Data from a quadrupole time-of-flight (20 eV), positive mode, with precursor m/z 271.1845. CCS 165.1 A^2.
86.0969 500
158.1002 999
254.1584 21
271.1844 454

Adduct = [M+H]+
Neutral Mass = 270.1766
Formula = C14H26N2OS
Fragments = 158.1002 C8H16NS+, 86.0969 C5H12N+
Smiles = CC(C)CC(N)C(=O)N1CCSC2CCCCC21
Name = (2S)-2-amino-4-methyl-1-(octahydro-2H-1,4-benzothiazin-4-yl)pentan-1-one
